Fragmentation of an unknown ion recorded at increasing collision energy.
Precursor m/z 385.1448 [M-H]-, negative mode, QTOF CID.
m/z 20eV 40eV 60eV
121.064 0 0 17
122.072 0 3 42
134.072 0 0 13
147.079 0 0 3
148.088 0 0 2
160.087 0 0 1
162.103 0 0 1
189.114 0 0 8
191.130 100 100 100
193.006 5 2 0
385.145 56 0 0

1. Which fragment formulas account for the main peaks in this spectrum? 191.130 C10H15N4-, 134.072 C7H8N3-, 122.072 C6H8N3-, 121.064 C8H9O-
2. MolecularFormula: C20H23ClN4O2
3. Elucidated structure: O=C(Cc1cc(Cl)cc2c1OCC2)N1CCCC(c2n[nH]c(C3CC3)n2)C1
